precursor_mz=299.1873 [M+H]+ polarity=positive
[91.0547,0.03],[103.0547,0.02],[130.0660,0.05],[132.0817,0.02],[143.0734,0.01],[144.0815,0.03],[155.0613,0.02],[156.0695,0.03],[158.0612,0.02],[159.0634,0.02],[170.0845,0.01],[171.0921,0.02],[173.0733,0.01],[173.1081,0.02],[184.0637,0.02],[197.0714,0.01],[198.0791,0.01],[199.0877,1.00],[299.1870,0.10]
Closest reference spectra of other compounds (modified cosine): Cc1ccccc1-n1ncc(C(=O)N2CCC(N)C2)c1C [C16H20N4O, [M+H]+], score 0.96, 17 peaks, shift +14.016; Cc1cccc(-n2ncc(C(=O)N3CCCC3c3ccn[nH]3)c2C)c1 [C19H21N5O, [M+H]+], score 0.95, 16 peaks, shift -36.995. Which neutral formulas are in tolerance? C17H22N4O (+2.2 ppm), C17H30S2 (+3.8 ppm), C12H22F4N4 (+6.6 ppm); 17 CHNOPSFCl formulas within 10 ppm. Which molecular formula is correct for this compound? C17H22N4O. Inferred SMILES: Cc1ccccc1-n1ncc(C(=O)N2CCC(CN)C2)c1C. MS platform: Bruker timsTOF Pro 2. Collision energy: stepped 20/40/60 eV. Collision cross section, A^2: 176.7.
